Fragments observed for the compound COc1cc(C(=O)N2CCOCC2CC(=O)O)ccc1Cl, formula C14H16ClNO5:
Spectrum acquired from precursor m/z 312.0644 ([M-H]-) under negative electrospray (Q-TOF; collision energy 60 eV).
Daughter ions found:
major [above 30% of base peak]: 194.001; 125.988 [C6H3ClO-]; 179.987 [C8H3ClNO2-]; 130.029; 141.011 [C7H6ClO-]
moderate [5-30%]: 131.037 [C8H5NO-]; 158.022; 196.018 [C9H7ClNO2-]; 160.042 [C9H6NO2-]; 166.008 [C8H5ClNO-]; 180.996 [C8H4ClNO2-]; 182.001; 102.034; 147.033 [C8H5NO2-]; 151.007; 159.032
CCS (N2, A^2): 169.9
